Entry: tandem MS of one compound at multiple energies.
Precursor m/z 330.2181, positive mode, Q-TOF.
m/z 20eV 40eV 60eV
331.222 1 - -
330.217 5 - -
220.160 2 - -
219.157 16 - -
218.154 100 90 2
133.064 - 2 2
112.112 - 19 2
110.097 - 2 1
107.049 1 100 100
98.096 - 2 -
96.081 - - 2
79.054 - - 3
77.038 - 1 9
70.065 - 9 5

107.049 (C7H7O+) becomes the base peak at high energy, while 218.154 (C14H20NO+) holds that role at low energy.
Which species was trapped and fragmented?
[M+H]+
Base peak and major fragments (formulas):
218.154 C14H20NO+; 112.112 C7H14N+; 107.049 C7H7O+
MolecularFormula:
C19H27N3O2
Tentative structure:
CC(C)c1nnc(CN2CCC(CCc3ccc(O)cc3)CC2)o1
